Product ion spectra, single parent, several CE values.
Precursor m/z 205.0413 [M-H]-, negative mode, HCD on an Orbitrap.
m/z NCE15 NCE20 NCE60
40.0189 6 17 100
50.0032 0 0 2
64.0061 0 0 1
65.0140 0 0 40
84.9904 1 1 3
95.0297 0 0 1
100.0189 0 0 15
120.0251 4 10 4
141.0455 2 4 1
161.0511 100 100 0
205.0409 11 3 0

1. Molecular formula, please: C10H7FN2O2
2. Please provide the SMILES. O=C(O)c1cc(-c2ccc(F)cc2)n[nH]1
